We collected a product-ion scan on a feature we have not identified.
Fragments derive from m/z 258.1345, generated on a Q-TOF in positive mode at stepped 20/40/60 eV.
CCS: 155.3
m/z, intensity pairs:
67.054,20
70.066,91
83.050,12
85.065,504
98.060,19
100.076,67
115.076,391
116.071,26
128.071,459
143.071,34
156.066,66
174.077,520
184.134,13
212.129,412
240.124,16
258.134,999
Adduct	[M+H]+
Neutral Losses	CH2O2 (formic acid (or H2O + CO)) to 212.129
Diagnostic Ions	70.066 = pyrrolinium (proline/pyrrolidine immonium)
Formula	C12H19NO5
Smiles	O=C(O)C1CCCN1C(=O)COCC1CCCO1
Name	1-{2-[(oxolan-2-yl)methoxy]acetyl}pyrrolidine-2-carboxylic acid
